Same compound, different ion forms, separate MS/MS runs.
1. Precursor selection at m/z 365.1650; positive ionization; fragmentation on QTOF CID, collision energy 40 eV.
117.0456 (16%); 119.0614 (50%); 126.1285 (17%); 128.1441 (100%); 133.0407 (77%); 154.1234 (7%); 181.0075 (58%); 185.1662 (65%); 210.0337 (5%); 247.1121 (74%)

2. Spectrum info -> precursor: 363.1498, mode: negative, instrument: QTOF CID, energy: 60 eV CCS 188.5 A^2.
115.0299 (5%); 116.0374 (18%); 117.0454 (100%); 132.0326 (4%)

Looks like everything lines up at 364.1577 from 365.1650 as [M+H]+, 364.1571 from 363.1498 as [M-H]- neutral.
State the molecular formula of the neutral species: C17H24N4O3S
Which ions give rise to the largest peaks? from the [M+H]+ precursor, 247.1121 C10H19N2O3S+; 185.1662 C10H21N2O+; 181.0075 C7H5N2O2S+; 128.1441 C8H18N+; 119.0614 C7H7N2+
In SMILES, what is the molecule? CCCC1CCCN(C(=O)CNS(=O)(=O)c2c[nH]c3ncccc23)C1
Q: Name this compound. N-[2-oxo-2-(3-propylpiperidin-1-yl)ethyl]-1H-pyrrolo[2,3-b]pyridine-3-sulfonamide
